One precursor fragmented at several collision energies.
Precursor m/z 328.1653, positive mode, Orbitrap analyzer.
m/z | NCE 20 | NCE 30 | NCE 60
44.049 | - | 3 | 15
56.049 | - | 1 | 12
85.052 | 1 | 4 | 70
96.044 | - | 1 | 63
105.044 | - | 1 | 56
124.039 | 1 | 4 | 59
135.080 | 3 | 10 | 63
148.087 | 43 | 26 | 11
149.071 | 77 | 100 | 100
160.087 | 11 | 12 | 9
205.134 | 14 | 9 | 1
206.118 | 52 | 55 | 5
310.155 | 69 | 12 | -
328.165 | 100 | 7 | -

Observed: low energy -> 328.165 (C18H22N3O3+) base peak; high energy -> 149.071 (C8H9N2O+) base peak.
{"adduct": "[M+H]+", "formula": "C18H21N3O3", "name": "N-(2-{[(3,4-dimethylphenoxy)acetyl]amino}ethyl)pyridine-2-carboxamide", "smiles": "Cc1ccc(OCC(=O)NCCNC(=O)c2ccccn2)cc1C"}
